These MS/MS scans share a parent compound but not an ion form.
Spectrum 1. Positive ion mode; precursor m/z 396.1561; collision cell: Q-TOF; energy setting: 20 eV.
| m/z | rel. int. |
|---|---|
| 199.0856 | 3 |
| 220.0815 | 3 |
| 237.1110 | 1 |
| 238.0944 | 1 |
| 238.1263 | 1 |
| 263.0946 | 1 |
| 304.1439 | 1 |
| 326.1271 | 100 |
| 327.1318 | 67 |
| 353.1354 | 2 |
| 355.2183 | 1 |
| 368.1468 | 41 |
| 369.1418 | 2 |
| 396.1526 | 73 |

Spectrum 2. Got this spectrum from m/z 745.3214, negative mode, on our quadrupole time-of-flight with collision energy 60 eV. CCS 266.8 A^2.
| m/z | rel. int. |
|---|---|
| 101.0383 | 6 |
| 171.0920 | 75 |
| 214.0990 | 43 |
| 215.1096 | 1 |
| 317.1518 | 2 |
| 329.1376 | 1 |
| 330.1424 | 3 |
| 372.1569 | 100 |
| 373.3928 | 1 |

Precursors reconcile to 373.1669 from 396.1561 as [M+Na]+, 373.1643 from 745.3214 as [2M-H]-.
formula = C20H19N7O
fragments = from the [2M-H]- precursor, 372.1569 C20H18N7O-; 214.0990 C12H12N3O-; 171.0920 C11H11N2-
smiles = Cc1ccc(-n2nc(C(=O)NC(c3ccccc3)c3nnn[nH]3)cc2C)cc1
name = 5-methyl-1-(4-methylphenyl)-N-[phenyl(1H-1,2,3,4-tetrazol-5-yl)methyl]-1H-pyrazole-3-carboxamide
